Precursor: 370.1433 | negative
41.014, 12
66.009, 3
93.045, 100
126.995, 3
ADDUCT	[M-H]-
CANDIDATE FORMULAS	C18H26ClNO5 (+1.7 ppm), C19H22ClN5O (-1.9 ppm), C15H28F2NO3PS (+2.7 ppm), C16H22FN3O6 (+3.5 ppm), C15H23FN5O3P (-4.5 ppm); 40 CHNOPSFCl formulas within 5 ppm
FORMULA	C19H22ClN5O
FRAGMENTS	93.045 C5H5N2-, 41.014 CHN2-
CLASS	Phenol ethers
SMILES	N#CNC(=NCCCCCCOc1ccc(Cl)cc1)Nc1ccncc1
NAME	1-[6-(4-chlorophenoxy)hexyl]-2-cyano-3-pyridin-4-ylguanidine
INSTRUMENT	Orbitrap ID-X
COLLISION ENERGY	NCE 60
